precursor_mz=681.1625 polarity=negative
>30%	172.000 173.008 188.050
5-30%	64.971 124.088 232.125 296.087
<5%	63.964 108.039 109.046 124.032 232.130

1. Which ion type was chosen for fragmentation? [2M-H]-
2. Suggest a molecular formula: C14H16FN3O4S
3. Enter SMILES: c1c(N(CC)S(=O)(=O)c2cc(F)c(C)c(C(=O)O)c2)cnn1C
4. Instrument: Bruker timsTOF Pro 2
5. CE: 60 eV
6. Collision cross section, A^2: 236.1
